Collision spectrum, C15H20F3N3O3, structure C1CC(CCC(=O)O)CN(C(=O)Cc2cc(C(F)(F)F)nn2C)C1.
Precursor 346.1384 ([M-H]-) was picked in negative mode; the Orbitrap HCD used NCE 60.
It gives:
mz = 189.027 161.032 156.102 141.015 119.025 113.020 93.014
intensity = 35 100 29 11 2 18 5
assignment = - [C6H4F3N2-] [C8H14NO2-] - [C6H3N2O-] - -
